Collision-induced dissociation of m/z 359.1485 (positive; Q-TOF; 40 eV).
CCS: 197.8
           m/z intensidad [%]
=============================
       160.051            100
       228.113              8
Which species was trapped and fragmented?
[M+Na]+
Formula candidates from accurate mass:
C19H20N4O2 (+1.9 ppm), C9H18F2N10O2 (+3.1 ppm), C12H17FN10O (+6.5 ppm), C14H18F2N8 (-8.8 ppm); 44 CHNOPSFCl formulas within 10 ppm
Which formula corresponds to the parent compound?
C19H20N4O2
Give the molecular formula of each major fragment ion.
228.113 C13H14N3O+, 160.051 C8H6N3O+
What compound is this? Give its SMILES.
O=C(Nc1nc2ccccc2n1C1CCCC1)c1cc(C2CC2)on1
